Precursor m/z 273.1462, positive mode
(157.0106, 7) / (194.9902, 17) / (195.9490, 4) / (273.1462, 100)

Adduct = [M+Na]+
Formula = C15H22O3
Precursor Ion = C15H22NaO3+
Instrument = Orbitrap ID-X
Collision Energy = NCE 20/30/60 merged
